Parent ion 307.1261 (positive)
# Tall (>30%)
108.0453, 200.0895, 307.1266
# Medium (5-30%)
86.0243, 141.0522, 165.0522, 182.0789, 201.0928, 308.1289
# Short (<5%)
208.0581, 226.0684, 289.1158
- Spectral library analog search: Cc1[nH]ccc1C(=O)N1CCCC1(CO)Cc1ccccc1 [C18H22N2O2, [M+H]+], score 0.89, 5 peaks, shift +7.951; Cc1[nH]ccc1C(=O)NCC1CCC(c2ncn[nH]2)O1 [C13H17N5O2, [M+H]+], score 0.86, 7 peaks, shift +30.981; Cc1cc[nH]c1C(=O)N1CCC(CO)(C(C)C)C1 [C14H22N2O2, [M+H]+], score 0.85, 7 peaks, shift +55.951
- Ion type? [M+H]+
- What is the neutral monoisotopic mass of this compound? 306.1180
- Anyone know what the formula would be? C16H16F2N2O2
- Can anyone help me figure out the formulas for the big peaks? 200.0895 C10H12F2NO+; 182.0789 C10H10F2N+; 165.0522 C10H7F2+; 141.0522 C8H7F2+; 86.0243 C3H4NO2+
- Elucidated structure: Cc1cc[nH]c1C(=O)N1CC(O)CC1c1cc(F)ccc1F
- Instrument: Bruker timsTOF Pro 2
- Energy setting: 20 eV
- Collision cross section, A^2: 164.1
